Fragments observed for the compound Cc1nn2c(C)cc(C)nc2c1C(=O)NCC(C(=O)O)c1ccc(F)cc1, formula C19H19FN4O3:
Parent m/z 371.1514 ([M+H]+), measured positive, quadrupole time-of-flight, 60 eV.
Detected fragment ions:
92.0497=0.030 / 93.0450=0.039 / 107.0606=0.127 / 119.0610=0.027 / 133.0764=0.314 / 134.0732=0.070 / 160.0873=0.209 / 173.0585=0.021 / 188.0823=1.000
